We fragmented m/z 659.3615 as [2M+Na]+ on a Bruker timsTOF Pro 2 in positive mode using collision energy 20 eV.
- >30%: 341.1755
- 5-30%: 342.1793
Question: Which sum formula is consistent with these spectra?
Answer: C17H23FN4O
